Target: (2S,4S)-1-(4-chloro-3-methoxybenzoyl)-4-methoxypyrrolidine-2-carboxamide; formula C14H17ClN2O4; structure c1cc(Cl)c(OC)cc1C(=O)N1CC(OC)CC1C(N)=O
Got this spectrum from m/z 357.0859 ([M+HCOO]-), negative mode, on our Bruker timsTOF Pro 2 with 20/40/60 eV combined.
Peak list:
high (over 30%): m/z 279.0552 [C13H12ClN2O3-] 184.0163 [C8H7ClNO2-]
mid (5 to 30%): m/z 311.0794 [C14H16ClN2O4-]
low (up to 5%): m/z 132.0519 179.1168
CCS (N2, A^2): 178.5
